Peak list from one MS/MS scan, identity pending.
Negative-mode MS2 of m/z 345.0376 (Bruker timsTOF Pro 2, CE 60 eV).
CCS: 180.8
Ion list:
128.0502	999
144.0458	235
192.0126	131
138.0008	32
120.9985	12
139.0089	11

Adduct [M-H]- -> M = 345.0376 + 1.0073 = 346.0449 Da
Elemental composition C16H14N2O3S2 (+0.8 ppm, RDBE 11), picked from 132 formulas within 10 ppm.
Fragment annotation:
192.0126 C9H6NO2S-, loss of C7H7NOS
138.0008 C6H4NOS-, loss of C10H9NO2S
128.0502 C9H6N-, loss of C7H7NO3S2
Hit: N-(4-methanesulfinylphenyl)quinoline-6-sulfonamide, C16H14N2O3S2, CS(=O)c1ccc(NS(=O)(=O)c2ccc3ncccc3c2)cc1
